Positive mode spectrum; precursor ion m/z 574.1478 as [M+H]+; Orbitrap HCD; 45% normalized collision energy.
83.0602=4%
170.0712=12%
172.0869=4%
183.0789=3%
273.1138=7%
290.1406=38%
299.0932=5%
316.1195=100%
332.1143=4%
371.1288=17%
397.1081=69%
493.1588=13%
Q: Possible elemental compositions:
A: C25H22F3N7O4S (-0.1 ppm), C28H21F2N7O3S (+1.8 ppm), C24H25F5N5O2PS (+3.2 ppm), C14H31Cl2F6N9S2 (-3.5 ppm), C29H26F3NO6S (-4.8 ppm); 341 CHNOPSFCl formulas within 5 ppm
Q: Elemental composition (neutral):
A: C25H22F3N7O4S
Q: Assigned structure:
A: CN(c1ccc(NC(=O)Nc2ccc(OC(F)(F)F)cc2)cc1)c1ccnc(Nc2cccc(S(N)(=O)=O)c2)n1
